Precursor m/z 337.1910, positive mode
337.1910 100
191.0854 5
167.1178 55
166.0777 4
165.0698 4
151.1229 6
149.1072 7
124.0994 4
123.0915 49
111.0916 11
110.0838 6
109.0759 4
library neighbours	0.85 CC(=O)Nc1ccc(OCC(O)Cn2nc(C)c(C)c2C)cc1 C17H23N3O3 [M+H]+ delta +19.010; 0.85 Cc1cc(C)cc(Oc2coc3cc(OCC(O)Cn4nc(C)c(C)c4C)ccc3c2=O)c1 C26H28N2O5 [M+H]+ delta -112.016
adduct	[M+H]+
formula	C21H24N2O2
fragments	167.1178 C9H15N2O+; 151.1229 C9H15N2+; 149.1072 C9H13N2+; 123.0915 C7H11N2+; 111.0916 C6H11N2+
smiles	Cc1nn(CC(O)COc2ccc(-c3ccccc3)cc2)c(C)c1C
name	3-(4-phenylphenoxy)-1-(3,4,5-trimethylpyrazolyl)propan-2-ol
instrument	Orbitrap ID-X
collision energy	merged NCE 20/45/60
